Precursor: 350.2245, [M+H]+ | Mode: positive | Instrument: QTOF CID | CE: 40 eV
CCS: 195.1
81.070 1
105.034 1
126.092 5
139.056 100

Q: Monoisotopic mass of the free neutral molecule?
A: 349.2166
Q: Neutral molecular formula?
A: C19H28FN3O2
Q: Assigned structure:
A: C1CN(Cc2ccc(OC)c(F)c2)CCN1C(=O)C1CCCC(N)C1
